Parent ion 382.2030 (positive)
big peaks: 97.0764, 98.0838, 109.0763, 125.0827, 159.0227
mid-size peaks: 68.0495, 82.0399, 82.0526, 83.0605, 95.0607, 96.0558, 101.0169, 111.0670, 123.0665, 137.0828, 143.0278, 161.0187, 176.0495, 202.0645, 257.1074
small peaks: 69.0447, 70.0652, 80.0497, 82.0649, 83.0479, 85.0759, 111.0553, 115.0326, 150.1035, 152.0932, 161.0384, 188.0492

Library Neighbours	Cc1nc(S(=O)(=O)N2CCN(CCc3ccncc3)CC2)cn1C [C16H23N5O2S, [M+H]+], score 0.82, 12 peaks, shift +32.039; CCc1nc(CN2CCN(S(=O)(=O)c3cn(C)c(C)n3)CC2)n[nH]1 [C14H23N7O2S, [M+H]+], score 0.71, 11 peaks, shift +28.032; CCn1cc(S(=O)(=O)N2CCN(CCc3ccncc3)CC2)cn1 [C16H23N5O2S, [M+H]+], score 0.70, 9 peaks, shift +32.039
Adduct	[M+H]+
Formula	C16H27N7O2S
Fragments	202.0645 C7H12N3O2S+; 143.0278 C5H7N2OS+; 125.0827 C5H9N4+; 109.0763 C6H9N2+; 98.0838 C5H10N2+; 97.0764 C5H9N2+; 95.0607 C5H7N2+; 82.0399 C3H4N3+
Smiles	Cc1nc(S(=O)(=O)N2CCN(Cc3ncnn3C(C)(C)C)CC2)cn1C
Instrument	Bruker timsTOF Pro 2
Collision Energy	60 eV
Ccs	193.5
